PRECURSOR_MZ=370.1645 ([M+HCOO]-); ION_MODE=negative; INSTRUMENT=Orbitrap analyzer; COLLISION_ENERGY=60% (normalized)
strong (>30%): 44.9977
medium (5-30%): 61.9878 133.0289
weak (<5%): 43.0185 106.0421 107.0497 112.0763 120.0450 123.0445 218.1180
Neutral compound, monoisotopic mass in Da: 325.1678
Which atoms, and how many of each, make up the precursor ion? C21H24NO5-
Which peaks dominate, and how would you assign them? 218.1180 C13H16NO2-, 133.0289 C8H5O2-, 112.0763 C6H10NO-
Label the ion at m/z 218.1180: C13H16NO2-
From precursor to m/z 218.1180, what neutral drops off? C8H8O3
Neutral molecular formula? C20H23NO3
Unsaturation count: 10
Identify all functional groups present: amide; phenol; alcohol; benzene ring; pyrrolidine
Candidate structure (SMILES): O=C(Cc1ccc(O)cc1)N1CCCC1CC(O)c1ccccc1
